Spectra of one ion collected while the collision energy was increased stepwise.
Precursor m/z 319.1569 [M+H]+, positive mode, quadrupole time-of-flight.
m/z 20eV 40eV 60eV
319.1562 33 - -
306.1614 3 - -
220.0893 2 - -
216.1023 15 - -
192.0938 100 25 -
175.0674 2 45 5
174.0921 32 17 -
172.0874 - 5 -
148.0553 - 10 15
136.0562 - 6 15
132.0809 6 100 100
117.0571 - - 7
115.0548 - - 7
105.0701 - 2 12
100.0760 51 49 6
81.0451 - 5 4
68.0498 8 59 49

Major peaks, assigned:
192.0938 C10H11FN3+; 175.0674 C10H8FN2+; 100.0760 C5H10NO+; 68.0498 C4H6N+
Formula:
C16H19FN4O2
What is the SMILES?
COC1CNC(C(=O)Nc2cnn(-c3ccccc3F)c2C)C1
